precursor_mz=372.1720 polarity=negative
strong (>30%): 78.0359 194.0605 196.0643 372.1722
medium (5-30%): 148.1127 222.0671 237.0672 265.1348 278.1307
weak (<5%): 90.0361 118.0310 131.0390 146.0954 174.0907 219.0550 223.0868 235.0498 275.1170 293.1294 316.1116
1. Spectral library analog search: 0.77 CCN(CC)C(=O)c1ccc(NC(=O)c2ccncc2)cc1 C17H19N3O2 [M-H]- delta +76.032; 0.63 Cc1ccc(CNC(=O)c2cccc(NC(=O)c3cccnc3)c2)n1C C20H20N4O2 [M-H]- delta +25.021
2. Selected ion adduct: [M-H]-
3. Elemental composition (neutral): C23H23N3O2
4. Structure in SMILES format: CCCCN(C(=O)c1cccc(NC(=O)c2ccncc2)c1)c1ccccc1
5. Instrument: Bruker timsTOF Pro 2
6. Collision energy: 40 eV
7. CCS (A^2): 197.2
